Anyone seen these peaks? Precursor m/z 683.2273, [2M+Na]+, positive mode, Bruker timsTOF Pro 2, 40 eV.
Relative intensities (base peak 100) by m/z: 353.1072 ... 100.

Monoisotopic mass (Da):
330.1180
Predicted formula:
C18H16F2N2O2
Major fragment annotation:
353.1072 C18H16F2N2NaO2+
